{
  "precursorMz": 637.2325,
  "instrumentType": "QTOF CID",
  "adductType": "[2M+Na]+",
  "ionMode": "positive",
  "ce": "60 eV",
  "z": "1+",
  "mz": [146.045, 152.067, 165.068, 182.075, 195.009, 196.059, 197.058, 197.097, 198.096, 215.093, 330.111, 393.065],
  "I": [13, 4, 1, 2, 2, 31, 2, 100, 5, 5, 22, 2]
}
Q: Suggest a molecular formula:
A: C19H17NO3
Q: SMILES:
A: c1cc(C(NC(=O)c2ccco2)c2ccccc2)ccc1OC
